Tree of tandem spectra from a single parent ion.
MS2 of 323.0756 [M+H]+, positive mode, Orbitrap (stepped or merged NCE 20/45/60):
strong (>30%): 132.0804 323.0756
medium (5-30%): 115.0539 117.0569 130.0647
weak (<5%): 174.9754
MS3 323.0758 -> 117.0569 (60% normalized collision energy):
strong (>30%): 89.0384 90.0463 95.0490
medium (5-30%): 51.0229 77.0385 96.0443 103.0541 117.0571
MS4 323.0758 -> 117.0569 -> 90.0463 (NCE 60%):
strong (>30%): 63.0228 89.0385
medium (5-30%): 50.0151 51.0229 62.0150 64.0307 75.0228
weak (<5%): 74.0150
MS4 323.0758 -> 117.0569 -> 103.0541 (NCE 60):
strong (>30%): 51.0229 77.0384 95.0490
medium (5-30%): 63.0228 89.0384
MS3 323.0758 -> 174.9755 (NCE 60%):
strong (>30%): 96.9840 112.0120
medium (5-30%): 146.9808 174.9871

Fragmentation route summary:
C16H14ClF2N2O+ -(C8H7ClF2NO)-> C8H7N+ -(CHN)-> C7H6+
C16H14ClF2N2O+ -(C8H7ClF2NO)-> C8H7N+ -(N)-> C8H7+
C16H14ClF2N2O+ -(C9H12N2)-> C7H2ClF2O+
Give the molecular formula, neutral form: C16H13ClF2N2O
Give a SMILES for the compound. O=C(NC1CCc2ncccc2C1)c1cc(F)c(Cl)cc1F
